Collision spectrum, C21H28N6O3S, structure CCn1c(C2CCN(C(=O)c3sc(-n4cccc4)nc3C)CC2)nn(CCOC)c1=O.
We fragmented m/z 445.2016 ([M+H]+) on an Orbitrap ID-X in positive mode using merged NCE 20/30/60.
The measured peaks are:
+++ (above 30% of base peak): 163.0325; 191.0275
++ (5-30%): 70.9949; 119.0603; 122.0058; 251.1505; 281.1611
+ (below 5%): 445.2019
